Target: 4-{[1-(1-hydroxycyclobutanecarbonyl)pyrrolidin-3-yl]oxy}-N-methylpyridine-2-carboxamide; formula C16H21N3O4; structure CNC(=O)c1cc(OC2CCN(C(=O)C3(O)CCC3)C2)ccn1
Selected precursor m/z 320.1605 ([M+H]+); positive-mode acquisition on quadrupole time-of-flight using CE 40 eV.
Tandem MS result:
strong (>30%): 135.0559 70.0653 94.0290 153.0667
medium (5-30%): 122.0243 150.0914 108.0448
weak (<5%): 132.0813
CCS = 168.5
